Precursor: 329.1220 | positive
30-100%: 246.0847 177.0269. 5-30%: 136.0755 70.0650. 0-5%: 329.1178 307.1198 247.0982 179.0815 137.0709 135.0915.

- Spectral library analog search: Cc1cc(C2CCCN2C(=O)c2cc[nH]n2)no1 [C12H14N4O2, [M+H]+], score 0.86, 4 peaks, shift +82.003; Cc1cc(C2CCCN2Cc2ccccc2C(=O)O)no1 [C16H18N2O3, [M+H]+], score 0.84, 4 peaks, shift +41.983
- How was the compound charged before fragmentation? [M+H]+
- Composition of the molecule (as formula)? C14H15F3N4O2
- Fragment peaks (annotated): 246.0847 C10H11F3N3O+, 179.0815 C9H11N2O2+, 177.0269 C6H4F3N2O+, 136.0755 C8H10NO+, 70.0650 C4H8N+
- Chemical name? 5-METHYL-3-{1-[1-METHYL-3-(TRIFLUOROMETHYL)-1H-PYRAZOLE-5-CARBONYL]PYRROLIDIN-2-YL}-1,2-OXAZOLE
- Compound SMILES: Cc1cc(C2CCCN2C(=O)c2cc(C(F)(F)F)nn2C)no1
- Instrument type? Orbitrap ID-X
- Which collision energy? NCE 30%
